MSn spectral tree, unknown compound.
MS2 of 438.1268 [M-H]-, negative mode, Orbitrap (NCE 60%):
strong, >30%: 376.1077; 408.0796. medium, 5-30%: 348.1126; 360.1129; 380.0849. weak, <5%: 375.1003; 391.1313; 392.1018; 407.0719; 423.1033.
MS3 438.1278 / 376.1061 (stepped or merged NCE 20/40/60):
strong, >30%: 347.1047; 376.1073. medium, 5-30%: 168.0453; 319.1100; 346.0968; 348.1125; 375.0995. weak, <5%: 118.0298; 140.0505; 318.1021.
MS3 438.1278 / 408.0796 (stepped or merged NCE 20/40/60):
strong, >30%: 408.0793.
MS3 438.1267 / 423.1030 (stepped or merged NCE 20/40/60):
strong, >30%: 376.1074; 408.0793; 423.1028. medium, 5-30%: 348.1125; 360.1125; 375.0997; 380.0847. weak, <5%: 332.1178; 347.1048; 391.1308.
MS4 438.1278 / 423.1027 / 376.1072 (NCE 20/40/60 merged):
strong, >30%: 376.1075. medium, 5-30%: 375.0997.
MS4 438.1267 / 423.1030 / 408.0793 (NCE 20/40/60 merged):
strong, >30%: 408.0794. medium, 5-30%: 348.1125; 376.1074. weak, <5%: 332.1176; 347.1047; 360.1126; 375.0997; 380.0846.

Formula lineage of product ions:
C26H20N3O2S-, minus CH4NO2 gives C25H16N2S-
C26H20N3O2S-, minus C2H6 gives C24H14N3O2S-
C26H20N3O2S-, minus CH3 gives C25H17N3O2S-, minus CH3S gives C24H14N3O2-
C26H20N3O2S-, minus CH3 gives C25H17N3O2S-, minus CH3 gives C24H14N3O2S-
State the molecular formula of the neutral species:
C26H21N3O2S
Structure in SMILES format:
COc1ccc2cc(-c3nc(-c4ccc([S+](C)[O-])cc4)[nH]c3-c3ccncc3)ccc2c1
